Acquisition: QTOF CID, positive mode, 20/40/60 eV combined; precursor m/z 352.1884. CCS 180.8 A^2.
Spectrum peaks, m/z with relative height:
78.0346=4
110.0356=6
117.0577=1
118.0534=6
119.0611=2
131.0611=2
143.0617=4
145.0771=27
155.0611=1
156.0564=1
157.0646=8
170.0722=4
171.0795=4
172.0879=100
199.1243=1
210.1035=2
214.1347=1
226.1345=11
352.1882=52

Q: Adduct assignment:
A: [M+H]+
Q: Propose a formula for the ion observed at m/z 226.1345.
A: C14H16N3+
Q: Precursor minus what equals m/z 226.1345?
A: C4H6N4O
Q: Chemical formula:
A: C18H21N7O
Q: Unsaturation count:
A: 12
Q: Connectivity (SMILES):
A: Cn1cnc(C(=O)N2Cc3cnn(-c4ccccn4)c3CC(C)(C)C2)n1
